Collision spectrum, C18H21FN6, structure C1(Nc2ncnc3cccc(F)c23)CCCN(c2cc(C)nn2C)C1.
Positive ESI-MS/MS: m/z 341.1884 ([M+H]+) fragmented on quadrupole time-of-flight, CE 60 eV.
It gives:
mz:83.0613 int:0.15, mz:95.0611 int:0.08, mz:107.0483 int:0.07, mz:109.0770 int:0.14, mz:110.0717 int:0.23, mz:119.0607 int:0.06, mz:122.0718 int:0.34, mz:124.0878 int:0.24, mz:147.0370 int:0.08, mz:150.1028 int:0.11,
mz:162.1037 int:0.07, mz:178.1352 int:0.17, mz:188.0627 int:1.00, mz:201.0709 int:0.06, mz:202.0779 int:0.07, mz:230.1092 int:0.14
Ion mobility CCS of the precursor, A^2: 179.4
